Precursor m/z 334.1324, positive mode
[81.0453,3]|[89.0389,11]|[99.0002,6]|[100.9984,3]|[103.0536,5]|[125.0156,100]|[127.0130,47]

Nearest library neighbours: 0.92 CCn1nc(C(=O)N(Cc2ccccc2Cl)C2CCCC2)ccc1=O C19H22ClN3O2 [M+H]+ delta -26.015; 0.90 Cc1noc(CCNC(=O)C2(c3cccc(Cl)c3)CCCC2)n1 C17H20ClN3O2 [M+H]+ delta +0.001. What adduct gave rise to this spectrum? [M+H]+. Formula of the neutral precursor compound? C17H20ClN3O2. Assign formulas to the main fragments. 125.0156 C7H6Cl+; 103.0536 C8H7+; 89.0389 C7H5+. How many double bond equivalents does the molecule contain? 9. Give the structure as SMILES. CN(Cc1ccccc1Cl)C(=O)C1CCCOC1c1cn[nH]c1. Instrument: Bruker timsTOF Pro 2. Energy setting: 60 eV. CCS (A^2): 174.5.
